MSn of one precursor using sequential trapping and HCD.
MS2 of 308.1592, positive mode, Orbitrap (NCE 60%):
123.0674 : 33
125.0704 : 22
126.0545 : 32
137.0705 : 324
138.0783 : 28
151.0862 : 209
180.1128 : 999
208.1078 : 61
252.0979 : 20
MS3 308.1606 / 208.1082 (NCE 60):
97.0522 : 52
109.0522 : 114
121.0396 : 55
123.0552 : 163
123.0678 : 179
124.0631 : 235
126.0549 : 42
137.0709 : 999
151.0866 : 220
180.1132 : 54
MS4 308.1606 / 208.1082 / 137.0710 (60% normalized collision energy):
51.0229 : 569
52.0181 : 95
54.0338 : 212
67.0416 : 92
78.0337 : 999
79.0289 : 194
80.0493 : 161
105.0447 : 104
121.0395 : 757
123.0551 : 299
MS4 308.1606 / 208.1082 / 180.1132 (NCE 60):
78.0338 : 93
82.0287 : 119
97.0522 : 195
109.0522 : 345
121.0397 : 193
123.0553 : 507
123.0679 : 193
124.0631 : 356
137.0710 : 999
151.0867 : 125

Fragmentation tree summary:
C15H22N3O4+, minus C5H8O2 gives C10H14N3O2+, minus C3H5NO gives C7H9N2O+
C15H22N3O4+, minus C5H8O2 gives C10H14N3O2+, minus CO gives C9H14N3O+
1. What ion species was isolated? [M+H]+
2. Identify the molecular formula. C15H21N3O4
3. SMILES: COc1cc(N2CCN(C(=O)OC(C)(C)C)CC2=O)ccn1
4. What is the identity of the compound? Tert-butyl 4-(2-methoxypyridin-4-yl)-3-oxopiperazine-1-carboxylate
